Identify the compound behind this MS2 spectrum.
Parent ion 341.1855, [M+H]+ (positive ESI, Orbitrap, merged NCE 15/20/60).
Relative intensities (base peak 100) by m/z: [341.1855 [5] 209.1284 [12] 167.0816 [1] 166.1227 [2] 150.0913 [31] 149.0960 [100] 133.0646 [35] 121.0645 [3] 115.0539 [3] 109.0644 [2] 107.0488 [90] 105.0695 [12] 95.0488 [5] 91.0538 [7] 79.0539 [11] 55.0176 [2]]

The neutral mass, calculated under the [M+H]+ assumption, is 341.1855 - 1.0073 = 340.1782 Da.
Formula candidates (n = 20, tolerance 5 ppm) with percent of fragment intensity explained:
C15H25ClN6O +1.1 ppm, 100%
C20H24N2O3 -1.4 ppm, 100%
C14H25N6O2P +1.7 ppm, 100%
C13H21FN8O2 +3.2 ppm, 100%
C13H24N8OS -3.4 ppm, 100%
Tie-break: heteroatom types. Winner C20H24N2O3 (-1.4 ppm, RDBE 10); runner-up C15H25ClN6O needs more element kinds.
Identify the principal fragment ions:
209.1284 C11H17N2O2+, loss of C9H8O
150.0913 C9H12NO+, loss of C11H13NO2
149.0960 C10H13O+, loss of C10H12N2O2
133.0646 C9H9O+, loss of C11H16N2O2
107.0488 C7H7O+, loss of C13H18N2O2
Substructures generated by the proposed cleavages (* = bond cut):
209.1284 *NC(=O)NCc1ccccc1OC(C)C
150.0913 *NC1c2ccccc2CC1O
149.0960 *Cc1ccccc1OC(C)C
133.0646 *C1c2ccccc2CC1O
What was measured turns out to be N(C(=O)NCc1ccccc1OC(C)C)C1c2ccccc2CC1O, i.e. C20H24N2O3.
